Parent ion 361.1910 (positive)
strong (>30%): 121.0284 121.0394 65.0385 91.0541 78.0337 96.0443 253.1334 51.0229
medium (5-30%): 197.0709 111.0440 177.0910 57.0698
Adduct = [M+H]+
Formula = C23H24N2O2
Diagnostic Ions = 91.0541 = benzyl/tropylium; 57.0698 = butyl cation
Smiles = N(Cc1ccccc1)(C(=O)c1ccc(OCC(C)C)cc1)c1ccccn1
Instrument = Orbitrap ID-X, MSn scans merged into one pseudo-MS2
Collision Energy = stepped or merged NCE 20/30/40/60
